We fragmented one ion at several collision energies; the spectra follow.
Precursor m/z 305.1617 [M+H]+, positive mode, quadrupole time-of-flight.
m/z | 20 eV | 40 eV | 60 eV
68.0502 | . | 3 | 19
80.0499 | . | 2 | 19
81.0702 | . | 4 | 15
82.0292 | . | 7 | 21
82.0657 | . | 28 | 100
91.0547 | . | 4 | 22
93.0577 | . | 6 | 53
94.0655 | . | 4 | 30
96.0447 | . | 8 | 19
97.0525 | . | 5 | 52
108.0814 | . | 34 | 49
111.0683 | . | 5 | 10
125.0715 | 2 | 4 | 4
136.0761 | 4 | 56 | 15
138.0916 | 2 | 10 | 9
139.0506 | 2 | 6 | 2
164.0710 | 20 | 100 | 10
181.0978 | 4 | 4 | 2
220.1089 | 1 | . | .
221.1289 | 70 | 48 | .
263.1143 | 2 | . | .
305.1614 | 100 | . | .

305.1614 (C15H21N4O3+) rules the low-energy spectrum, and 82.0657 (C5H8N+) rules the high-energy one.
fragments: 221.1289 C12H17N2O2+, 164.0710 C9H10NO2+, 136.0761 C8H10NO+, 108.0814 C7H10N+, 96.0447 C5H6NO+, 94.0655 C6H8N+, 93.0577 C6H7N+, 82.0657 C5H8N+
formula: C15H20N4O3
smiles: Cc1noc(C(C)(C)NC(=O)c2oc(CC3CC3)nc2C)n1
name: 2-(cyclopropylmethyl)-4-methyl-N-[2-(3-methyl-1,2,4-oxadiazol-5-yl)propan-2-yl]-1,3-oxazole-5-carboxamide
